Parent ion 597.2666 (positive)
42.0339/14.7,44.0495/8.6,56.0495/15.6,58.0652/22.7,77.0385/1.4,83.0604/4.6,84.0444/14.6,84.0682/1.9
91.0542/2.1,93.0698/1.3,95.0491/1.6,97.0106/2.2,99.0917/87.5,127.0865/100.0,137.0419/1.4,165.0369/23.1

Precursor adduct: [M+H]+. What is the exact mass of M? 596.2570. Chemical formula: C33H36N6O3S. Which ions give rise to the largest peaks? 165.0369 C9H9OS+, 127.0865 C6H11N2O+, 99.0917 C5H11N2+, 84.0444 C4H6NO+, 58.0652 C3H8N+, 56.0495 C3H6N+, 44.0495 C2H6N+, 42.0339 C2H4N+. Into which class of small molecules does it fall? Anilides. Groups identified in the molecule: amide, lactam, tertiary amine, aniline nitrogen, benzene ring, piperazine, thiophene. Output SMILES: Cc1c(NC(=O)c2cc3c(s2)CCCC3)cccc1-c1cn(C)c(=O)c(Nc2ccc(C3C(=O)N(C)CCN3C)cc2)n1. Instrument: Orbitrap ID-X, MSn scans merged into one pseudo-MS2. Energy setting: merged NCE 20/30/40/60.
